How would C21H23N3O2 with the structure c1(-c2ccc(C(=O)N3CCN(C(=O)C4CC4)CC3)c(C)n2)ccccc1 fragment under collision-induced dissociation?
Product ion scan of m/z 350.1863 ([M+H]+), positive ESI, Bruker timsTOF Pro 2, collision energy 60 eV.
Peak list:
<peaks>
[104.0503, 4] <C7H6N+>,
[115.0550, 17],
[127.0548, 3],
[128.0626, 6],
[141.0705, 64],
[151.0555, 7] <C12H7+>,
[153.0599, 10] <C11H7N+>,
[166.0659, 3] <C12H8N+>,
[167.0738, 59] <C12H9N+>,
[168.0817, 100] <C12H10N+>,
[170.0967, 7] <C12H12N+>,
[196.0770, 15] <C13H10NO+>,
[198.0921, 3] <C13H12NO+>
</peaks>
Ion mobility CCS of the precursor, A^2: 190.9
